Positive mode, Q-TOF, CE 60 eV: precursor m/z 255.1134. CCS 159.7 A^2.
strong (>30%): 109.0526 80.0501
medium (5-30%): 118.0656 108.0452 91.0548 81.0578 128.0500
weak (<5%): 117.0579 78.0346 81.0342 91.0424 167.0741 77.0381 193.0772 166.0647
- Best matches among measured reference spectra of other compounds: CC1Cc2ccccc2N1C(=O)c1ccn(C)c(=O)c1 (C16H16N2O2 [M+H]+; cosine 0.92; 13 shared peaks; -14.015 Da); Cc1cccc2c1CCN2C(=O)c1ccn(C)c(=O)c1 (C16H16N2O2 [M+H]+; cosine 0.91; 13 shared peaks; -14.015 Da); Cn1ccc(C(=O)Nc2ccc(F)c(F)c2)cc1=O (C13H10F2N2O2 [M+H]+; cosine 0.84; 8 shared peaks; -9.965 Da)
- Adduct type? [M+H]+
- Candidate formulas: C15H14N2O2 (+2.3 ppm), C13H19O3P (-4.2 ppm), C12H18ClF3 (+4.8 ppm), C10H15ClN6 (+5.7 ppm), C10H20FO4P (-8.7 ppm); 18 CHNOPSFCl formulas within 10 ppm
- What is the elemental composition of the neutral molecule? C15H14N2O2
- Write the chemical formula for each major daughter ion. 118.0656 C8H8N+, 109.0526 C6H7NO+, 80.0501 C5H6N+
- Molecular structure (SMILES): Cn1ccc(C(=O)N2CCc3ccccc32)cc1=O
